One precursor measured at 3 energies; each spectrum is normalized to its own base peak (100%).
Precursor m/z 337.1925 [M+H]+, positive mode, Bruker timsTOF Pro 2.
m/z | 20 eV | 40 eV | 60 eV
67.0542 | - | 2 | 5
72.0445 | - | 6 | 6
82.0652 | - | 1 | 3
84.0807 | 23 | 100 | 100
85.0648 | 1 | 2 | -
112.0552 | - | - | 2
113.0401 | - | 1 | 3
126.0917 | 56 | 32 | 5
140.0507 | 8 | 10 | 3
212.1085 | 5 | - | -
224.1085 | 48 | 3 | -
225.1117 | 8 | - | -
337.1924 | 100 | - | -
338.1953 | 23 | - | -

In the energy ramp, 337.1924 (C18H26FN2O3+) starts as the base peak and 84.0807 (C5H10N+) ends as it.
fragments: 224.1085 C12H15FNO2+; 126.0917 C7H12NO+; 84.0807 C5H10N+
formula: C18H25FN2O3
smiles: CC(=O)N1CCC(Nc2cc(F)ccc2OCC2CCCO2)CC1
